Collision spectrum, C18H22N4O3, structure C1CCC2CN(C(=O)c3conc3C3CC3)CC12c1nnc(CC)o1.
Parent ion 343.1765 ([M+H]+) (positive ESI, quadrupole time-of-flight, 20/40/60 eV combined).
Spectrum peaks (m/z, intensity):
[343.177,100], [315.182,7], [234.124,15], [208.145,45], [206.130,8], [179.119,8], [177.103,2], [165.103,7], [138.056,13], [136.040,28], [110.097,3], [110.060,2], [108.081,4], [108.045,21], [80.050,2], [68.013,4]
Ion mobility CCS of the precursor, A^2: 182.2
